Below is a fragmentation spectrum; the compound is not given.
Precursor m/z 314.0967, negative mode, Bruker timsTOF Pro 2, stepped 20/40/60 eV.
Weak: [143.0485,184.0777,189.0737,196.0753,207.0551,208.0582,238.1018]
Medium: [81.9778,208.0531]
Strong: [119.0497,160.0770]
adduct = [M-H]-
neutral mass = 315.1041
precursor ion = C16H16N3O2S-
formula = C16H17N3O2S
rdbe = 10
smiles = Cc1cnc(CNC(=O)NC(C)c2cc3ccccc3o2)s1
